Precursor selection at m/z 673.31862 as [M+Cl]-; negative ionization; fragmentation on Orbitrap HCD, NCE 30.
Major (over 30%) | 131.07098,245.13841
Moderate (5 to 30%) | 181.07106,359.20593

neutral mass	638.3514
formula	C30H54O14
smiles	CCC(C)C(O)C(=O)OC(C(=O)OC(C(=O)OC(C(=O)OCC(O)C(O)C(O)C(O)CO)C(C)CC)C(C)CC)C(C)CC
